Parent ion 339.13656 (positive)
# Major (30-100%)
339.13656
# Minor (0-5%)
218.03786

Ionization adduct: [M+H]+. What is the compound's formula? C19H19ClN4. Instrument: Orbitrap ID-X. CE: NCE 20%.
